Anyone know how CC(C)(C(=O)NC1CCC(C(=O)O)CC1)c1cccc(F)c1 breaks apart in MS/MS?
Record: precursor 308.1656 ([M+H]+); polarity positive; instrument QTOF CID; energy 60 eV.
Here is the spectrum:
[{79.0548, 7%} C6H7+;{81.0703, 19%} C6H9+;{83.0294, 6%};{83.0856, 3%} C6H11+;{97.0451, 3%} C6H6F+;{109.0452, 100%} C7H6F+;{126.0919, 11%} C7H12NO+;{137.0766, 11%} C9H10F+]
